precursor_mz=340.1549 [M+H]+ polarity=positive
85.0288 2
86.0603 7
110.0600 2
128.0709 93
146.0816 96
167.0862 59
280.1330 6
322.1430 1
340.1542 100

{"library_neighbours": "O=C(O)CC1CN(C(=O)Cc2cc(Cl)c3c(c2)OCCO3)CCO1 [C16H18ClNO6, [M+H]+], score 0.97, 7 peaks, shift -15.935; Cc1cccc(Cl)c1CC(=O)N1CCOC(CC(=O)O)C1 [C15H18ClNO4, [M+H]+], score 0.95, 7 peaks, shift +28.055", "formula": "C20H21NO4", "smiles": "O=C(O)CC1CN(C(=O)Cc2ccc(-c3ccccc3)cc2)CCO1", "instrument": "Bruker timsTOF Pro 2", "collision_energy": "20 eV", "ccs": "186.8"}
